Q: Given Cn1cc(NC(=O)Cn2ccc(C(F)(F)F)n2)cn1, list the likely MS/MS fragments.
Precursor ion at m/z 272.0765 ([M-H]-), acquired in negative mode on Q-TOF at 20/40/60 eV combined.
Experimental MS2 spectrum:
68.9951 / 4% CF3- | 82.0092 / 6% | 87.0054 / 3% | 89.0142 / 6% C5HN2- | 107.0121 / 6% | 109.0206 / 4% C5H2FN2- | 122.0364 / 32% C5H4N3O- | 129.0272 / 100% C5H3F2N2- | 135.0177 / 51% C4H2F3N2- | 149.0333 / 24% C5H4F3N2- | 272.0763 / 97% C10H9F3N5O-
